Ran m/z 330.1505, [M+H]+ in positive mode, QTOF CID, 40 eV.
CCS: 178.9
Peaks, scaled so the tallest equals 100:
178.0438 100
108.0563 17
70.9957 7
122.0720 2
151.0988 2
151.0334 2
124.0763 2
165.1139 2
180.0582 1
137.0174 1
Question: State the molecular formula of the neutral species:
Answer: C15H19N7S
Question: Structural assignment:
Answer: n1(C)ccc(-c2nc(CN3CCC(c4ncn[nH]4)CC3)cs2)n1
